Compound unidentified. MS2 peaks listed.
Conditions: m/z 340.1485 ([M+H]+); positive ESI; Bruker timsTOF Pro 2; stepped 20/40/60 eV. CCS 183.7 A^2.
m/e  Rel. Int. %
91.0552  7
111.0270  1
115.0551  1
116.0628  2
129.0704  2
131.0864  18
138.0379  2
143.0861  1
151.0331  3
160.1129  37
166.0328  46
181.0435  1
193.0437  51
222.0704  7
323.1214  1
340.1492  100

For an [M+H]+ ion, the uncharged species has mass 340.1485 - 1.0073 = 339.1412 Da.
Mass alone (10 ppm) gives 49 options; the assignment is C19H21N3OS, error +2.0 ppm, RDBE 11.
MS2 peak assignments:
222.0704 C10H12N3OS+, loss of C9H10
193.0437 C9H9N2OS+, loss of C10H13N
160.1129 C11H14N+, loss of C8H8N2OS
151.0331 C7H7N2S+, loss of C12H15NO
131.0864 C10H11+, loss of C9H11N3OS
91.0552 C7H7+, loss of C12H15N3OS; benzyl/tropylium
Conclusion: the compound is Cc1sc2nc(CN3CCc4ccccc4C3C)[nH]c(=O)c2c1C, formula C19H21N3OS.
